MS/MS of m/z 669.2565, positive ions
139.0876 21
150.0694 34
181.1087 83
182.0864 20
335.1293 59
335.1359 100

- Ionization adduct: [2M+H]+
- Which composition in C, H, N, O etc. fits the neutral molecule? C16H16F2N4O2
- Ion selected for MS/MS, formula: C32H33F4N8O4+
- Which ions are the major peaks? 181.1087 C8H13N4O+, 150.0694 C9H9FN+
- Groups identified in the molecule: amide, benzene ring, pyrrolidine, pyrimidine, aryl fluoride
- Write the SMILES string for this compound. Nc1nc(O)cc(C2CCN(C(=O)Cc3cccc(F)c3F)C2)n1
- Instrument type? Bruker timsTOF Pro 2
- Collision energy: 60 eV
- Collision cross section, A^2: 230.0
